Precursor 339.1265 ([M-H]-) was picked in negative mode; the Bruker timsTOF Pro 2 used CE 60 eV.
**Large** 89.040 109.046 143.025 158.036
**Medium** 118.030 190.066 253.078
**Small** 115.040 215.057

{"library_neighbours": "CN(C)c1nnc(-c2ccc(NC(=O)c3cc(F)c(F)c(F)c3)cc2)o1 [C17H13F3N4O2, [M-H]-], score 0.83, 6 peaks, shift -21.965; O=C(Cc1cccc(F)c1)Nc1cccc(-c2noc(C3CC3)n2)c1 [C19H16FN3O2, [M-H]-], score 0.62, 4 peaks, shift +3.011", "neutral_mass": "340.1336", "candidate_formulas": "C18H17FN4O2 (+0.7 ppm), C21H16N4O (+4.0 ppm), C13H24O10 (-9.3 ppm); 60 CHNOPSFCl formulas within 10 ppm", "formula": "C18H17FN4O2", "fragments": "215.057 C10H7N4O2-, 190.066 C14H8N-, 158.036 C8H4N3O-, 143.025 C8H3N2O-, 118.030 C7H4NO-, 109.046 C7H6F-, 89.040 C7H5-", "groups": "amide; benzene ring; aryl fluoride", "smiles": "Cc1ccc(C(=O)Nc2ccc(-c3nnc(N(C)C)o3)cc2)cc1F", "name": "N-{4-[5-(dimethylamino)-1,3,4-oxadiazol-2-yl]phenyl}-3-fluoro-4-methylbenzamide"}
